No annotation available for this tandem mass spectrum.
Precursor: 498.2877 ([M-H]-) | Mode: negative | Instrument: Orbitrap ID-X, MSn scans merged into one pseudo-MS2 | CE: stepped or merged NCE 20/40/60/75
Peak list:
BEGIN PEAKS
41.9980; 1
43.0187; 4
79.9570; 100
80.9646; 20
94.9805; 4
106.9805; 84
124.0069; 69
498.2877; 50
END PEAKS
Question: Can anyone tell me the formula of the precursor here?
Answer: C26H44NO6S-
Question: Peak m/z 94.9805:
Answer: CH3O3S-
Question: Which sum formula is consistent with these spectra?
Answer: C26H45NO6S
Question: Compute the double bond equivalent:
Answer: 5
Question: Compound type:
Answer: Bile acids, alcohols and derivatives
Question: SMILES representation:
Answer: CC12CCC3C(C(O)CC4CC(O)CCC43C)C1CCC2C(C)CCC(=O)NCCS(=O)(=O)O
